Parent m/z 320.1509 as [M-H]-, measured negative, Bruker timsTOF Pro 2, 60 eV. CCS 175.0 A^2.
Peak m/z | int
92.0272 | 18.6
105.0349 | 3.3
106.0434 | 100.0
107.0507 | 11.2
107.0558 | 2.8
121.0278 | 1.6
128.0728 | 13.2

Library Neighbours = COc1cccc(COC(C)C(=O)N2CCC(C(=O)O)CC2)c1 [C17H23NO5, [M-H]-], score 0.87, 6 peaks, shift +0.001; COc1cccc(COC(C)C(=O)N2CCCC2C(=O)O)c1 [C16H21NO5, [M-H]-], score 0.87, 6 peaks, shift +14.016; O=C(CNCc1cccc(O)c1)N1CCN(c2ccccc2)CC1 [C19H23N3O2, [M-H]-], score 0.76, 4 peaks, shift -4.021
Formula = C17H23NO5
Fragments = 128.0728 C6H10NO2-; 106.0434 C7H6O-; 92.0272 C6H4O-
Smiles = COc1cccc(COC(C)C(=O)N2CCCCC2C(=O)O)c1
